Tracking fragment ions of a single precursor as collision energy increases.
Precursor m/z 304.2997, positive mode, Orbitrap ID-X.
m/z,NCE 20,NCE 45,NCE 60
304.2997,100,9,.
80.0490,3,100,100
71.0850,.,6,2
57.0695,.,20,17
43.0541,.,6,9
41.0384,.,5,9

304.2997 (C21H38N+) rules the low-energy spectrum, and 80.0490 (C5H6N+) rules the high-energy one.
Which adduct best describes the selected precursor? [M]+. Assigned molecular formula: C21H38N+. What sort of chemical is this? Organoheterocyclic compounds > Pyridines and derivatives > Pyridinium derivatives. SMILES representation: CCCCCCCCCCCCCCCC[n+]1ccccc1. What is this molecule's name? Cetylpyridinium.
